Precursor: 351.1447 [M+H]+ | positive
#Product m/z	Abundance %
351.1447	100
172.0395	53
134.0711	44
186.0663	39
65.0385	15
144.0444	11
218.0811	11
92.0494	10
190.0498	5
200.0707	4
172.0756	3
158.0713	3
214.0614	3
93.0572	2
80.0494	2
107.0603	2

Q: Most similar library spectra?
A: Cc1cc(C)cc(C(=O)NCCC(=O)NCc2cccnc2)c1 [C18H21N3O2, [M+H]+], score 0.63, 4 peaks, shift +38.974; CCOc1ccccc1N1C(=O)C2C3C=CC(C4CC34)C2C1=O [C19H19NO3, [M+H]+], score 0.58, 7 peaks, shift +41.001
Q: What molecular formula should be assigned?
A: C19H18N4O3
Q: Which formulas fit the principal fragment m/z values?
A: 218.0811 C12H12NO3+, 190.0498 C10H8NO3+, 186.0663 C10H8N3O+, 172.0395 C10H6NO2+, 144.0444 C9H6NO+, 134.0711 C7H8N3+, 92.0494 C6H6N+, 65.0385 C5H5+
Q: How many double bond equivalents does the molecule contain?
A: 13
Q: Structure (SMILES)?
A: CCOc1ccccc1NC(=O)C1CC(=O)n2c(nc3ccccc32)N1
Q: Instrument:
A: Orbitrap ID-X, MSn scans merged into one pseudo-MS2
Q: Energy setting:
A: stepped or merged NCE 15/20/40/60
